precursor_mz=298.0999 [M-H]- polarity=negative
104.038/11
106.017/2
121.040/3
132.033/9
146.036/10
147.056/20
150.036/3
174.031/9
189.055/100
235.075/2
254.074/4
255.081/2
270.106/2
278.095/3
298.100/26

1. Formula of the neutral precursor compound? C16H14FN3O2
2. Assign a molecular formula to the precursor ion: C16H13FN3O2-
3. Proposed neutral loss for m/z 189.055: C7H6F
4. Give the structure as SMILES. c1(-c2nn(C)cc2C(=O)NCc2cccc(F)c2)ccoc1
5. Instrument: Bruker timsTOF Pro 2
6. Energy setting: stepped 20/40/60 eV
7. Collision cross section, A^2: 173.1
